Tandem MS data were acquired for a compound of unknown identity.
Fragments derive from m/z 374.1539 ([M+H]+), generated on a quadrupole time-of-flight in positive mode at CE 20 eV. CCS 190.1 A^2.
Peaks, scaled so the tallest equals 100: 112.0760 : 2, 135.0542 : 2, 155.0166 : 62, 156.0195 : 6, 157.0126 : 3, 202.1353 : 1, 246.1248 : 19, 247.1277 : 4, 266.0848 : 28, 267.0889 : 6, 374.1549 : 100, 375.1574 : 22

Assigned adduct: [M+H]+. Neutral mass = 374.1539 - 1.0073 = 373.1466 Da.
Taking C19H23N3O3S from the 88 candidates at 10 ppm (+1.6 ppm error, RDBE 10).
Breaking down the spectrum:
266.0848 C13H16NO3S+, loss of C6H8N2
246.1248 C13H16N3O2+, loss of C6H8OS
155.0166 C7H7O2S+, loss of C12H17N3O
Annotation: COc1cc(C)sc1C(=O)N1CCCC(C(=O)Nc2ccc(C)cn2)C1, C19H23N3O3S
